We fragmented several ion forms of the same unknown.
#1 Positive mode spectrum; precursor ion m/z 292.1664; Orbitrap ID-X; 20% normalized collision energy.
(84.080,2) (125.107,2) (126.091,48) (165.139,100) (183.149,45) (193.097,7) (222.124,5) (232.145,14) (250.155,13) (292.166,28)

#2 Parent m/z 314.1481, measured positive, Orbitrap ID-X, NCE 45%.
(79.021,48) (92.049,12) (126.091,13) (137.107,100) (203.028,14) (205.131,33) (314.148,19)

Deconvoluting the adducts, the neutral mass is 291.1591 from 292.1664 as [M+H]+, 291.1589 from 314.1481 as [M+Na]+.
FORMULA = C15H21N3O3
FRAGMENTS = from the [M+H]+ precursor, 250.155 C13H20N3O2+, 232.145 C13H18N3O+, 183.149 C10H19N2O+, 165.139 C10H17N2+, 126.091 C7H12NO+
SMILES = CC(=O)N(CC1CCCN1C(=O)Cc1ccon1)C1CC1
